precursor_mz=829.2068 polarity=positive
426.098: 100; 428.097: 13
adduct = [2M+Na]+
formula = C20H21NO6S
instrument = Bruker timsTOF Pro 2
collision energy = 40 eV
ccs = 289.0
